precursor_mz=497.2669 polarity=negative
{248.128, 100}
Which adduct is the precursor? [2M-H]-. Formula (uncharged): C14H19NO3. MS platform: Bruker timsTOF Pro 2. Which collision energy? 40 eV. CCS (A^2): 225.4.
